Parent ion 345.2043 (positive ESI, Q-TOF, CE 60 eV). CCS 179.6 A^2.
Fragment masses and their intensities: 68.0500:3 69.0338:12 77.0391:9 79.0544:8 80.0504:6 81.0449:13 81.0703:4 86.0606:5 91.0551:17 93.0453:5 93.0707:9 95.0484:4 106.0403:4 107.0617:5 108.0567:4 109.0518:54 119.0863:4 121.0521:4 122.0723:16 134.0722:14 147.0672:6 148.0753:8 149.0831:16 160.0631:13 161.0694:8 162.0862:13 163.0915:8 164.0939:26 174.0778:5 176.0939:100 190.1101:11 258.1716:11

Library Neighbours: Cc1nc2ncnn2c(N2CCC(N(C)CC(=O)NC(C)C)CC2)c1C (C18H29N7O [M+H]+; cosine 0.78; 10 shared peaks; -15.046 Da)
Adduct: [M+H]+
Formula: C17H24N6O2
Fragments: 258.1716 C14H20N5+, 190.1101 C9H12N5+, 176.0939 C8H10N5+, 164.0939 C7H10N5+, 160.0631 C7H6N5+, 149.0831 C7H9N4+, 91.0551 C7H7+, 69.0338 C4H5O+
Smiles: Cc1nc2ncnn2c(N2CCC(C3CCC(C(N)=O)O3)CC2)c1C
